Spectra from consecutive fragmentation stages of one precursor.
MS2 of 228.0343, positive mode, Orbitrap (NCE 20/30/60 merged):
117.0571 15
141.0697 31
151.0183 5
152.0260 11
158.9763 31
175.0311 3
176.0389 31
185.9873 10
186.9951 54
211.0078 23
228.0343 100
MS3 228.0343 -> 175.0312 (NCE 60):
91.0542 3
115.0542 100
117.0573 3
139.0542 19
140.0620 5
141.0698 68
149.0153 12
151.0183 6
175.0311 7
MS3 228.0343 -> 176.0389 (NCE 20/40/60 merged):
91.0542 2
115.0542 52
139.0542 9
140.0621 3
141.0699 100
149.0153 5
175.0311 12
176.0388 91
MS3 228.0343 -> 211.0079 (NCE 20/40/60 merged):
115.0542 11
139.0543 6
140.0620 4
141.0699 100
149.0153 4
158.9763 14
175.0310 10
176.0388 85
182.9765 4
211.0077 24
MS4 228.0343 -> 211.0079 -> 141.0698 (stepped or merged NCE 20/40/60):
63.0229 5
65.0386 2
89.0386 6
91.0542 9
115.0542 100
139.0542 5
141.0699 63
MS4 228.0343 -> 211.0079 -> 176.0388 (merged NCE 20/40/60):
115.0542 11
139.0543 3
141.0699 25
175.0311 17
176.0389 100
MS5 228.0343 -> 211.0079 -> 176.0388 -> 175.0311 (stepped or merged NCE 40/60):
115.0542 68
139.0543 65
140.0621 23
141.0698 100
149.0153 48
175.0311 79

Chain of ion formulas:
C11H12Cl2N+ -(ClH4N)-> C11H8Cl+
C11H12Cl2N+ -(ClH3N)-> C11H9Cl+
C11H12Cl2N+ -(H3N)-> C11H9Cl2+ -(Cl2)-> C11H9+
C11H12Cl2N+ -(H3N)-> C11H9Cl2+ -(Cl)-> C11H9Cl+ -(H)-> C11H8Cl+
PRECURSOR_TYPE: [M+H]+. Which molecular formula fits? C11H11Cl2N. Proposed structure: Clc1ccc(C23CNCC2C3)cc1Cl. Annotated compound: Amitifadine.
